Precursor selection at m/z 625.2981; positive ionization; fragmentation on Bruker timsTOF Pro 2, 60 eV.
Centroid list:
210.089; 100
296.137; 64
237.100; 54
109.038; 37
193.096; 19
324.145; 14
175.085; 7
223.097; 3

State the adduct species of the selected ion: [2M+Na]+. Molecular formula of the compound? C15H19N5O2. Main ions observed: 210.089 C12H13NNaO+. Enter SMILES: O=C(NC1(c2nnn(CCO)n2)CCCC1)c1ccccc1.
